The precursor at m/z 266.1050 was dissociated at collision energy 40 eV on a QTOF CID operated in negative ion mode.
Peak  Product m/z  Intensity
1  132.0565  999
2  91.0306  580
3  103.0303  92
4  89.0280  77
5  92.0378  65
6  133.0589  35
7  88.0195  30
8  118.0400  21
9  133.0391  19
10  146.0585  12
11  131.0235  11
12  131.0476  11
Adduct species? [M-H]-. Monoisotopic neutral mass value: 267.1120. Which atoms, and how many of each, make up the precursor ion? C14H12N5O-. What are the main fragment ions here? 132.0565 C7H6N3-, 103.0303 C6H3N2-, 91.0306 C5H3N2-, 89.0280 C6H3N-, 88.0195 C6H2N-. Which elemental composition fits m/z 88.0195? C6H2N-. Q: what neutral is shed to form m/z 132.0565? C7H6N2O. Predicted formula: C14H13N5O. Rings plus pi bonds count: 11. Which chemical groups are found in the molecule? amide, pyridine. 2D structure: c1(C)cncc(NC(=O)c2ccc3nnc(C)n3c2)c1.
